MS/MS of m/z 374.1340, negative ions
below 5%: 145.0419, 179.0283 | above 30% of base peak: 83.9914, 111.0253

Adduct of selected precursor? [M-H]-. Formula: C19H22FN3O2S. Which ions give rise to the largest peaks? 111.0253 C6H4FO-, 83.9914 C3H2NS-. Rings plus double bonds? 10. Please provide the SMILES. O=C(NC(c1nccs1)C1CC1)N1CCC(Oc2ccc(F)cc2)CC1. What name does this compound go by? N-[cyclopropyl(1,3-thiazol-2-yl)methyl]-4-(4-fluorophenoxy)piperidine-1-carboxamide. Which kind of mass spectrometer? Bruker timsTOF Pro 2. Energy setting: 40 eV. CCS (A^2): 195.0.
